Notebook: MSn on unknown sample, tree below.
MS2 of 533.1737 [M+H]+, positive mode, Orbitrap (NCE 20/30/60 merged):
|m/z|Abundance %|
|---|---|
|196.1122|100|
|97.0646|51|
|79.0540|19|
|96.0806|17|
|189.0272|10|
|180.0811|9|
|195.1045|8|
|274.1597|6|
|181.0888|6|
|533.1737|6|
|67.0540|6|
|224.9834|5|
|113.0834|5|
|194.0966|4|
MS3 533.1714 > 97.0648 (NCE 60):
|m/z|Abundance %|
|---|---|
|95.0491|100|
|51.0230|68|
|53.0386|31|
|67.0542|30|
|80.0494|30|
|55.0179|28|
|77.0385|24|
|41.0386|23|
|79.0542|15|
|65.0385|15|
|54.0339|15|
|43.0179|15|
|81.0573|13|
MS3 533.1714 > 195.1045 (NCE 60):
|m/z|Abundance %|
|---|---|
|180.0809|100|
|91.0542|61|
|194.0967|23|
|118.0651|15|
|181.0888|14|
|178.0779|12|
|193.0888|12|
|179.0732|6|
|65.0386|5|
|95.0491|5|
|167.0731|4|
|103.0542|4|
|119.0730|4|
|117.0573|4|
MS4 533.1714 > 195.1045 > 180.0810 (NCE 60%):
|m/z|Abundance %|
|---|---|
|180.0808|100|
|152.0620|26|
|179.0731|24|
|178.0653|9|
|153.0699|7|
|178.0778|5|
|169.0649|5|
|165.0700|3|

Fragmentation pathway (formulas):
C27H28F3N2O4S+ -(C21H19F3N2O3S)-> C6H9O+
formula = C27H27F3N2O4S
smiles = O=S(=O)(NC1CCCC(N2c3ccccc3CCc3ccccc32)C1O)c1ccc(OC(F)(F)F)cc1
name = SMAP-2
